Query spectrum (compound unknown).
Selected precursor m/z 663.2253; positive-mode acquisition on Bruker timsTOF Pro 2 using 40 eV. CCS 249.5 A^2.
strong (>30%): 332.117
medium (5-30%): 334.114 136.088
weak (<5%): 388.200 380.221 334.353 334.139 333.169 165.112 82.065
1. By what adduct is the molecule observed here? [2M+H]+
2. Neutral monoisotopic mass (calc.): 331.1103
3. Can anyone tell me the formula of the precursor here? C30H35N10O4S2+
4. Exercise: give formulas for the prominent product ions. 332.117 C15H18N5O2S+; 136.088 C7H10N3+
5. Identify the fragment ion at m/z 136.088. C7H10N3+
6. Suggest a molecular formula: C15H17N5O2S
7. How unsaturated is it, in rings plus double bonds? 10
8. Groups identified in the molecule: nitrile; sulfonamide; benzene ring
9. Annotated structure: CN(Cc1nnc(C2CC2)n1C)S(=O)(=O)c1ccccc1C#N
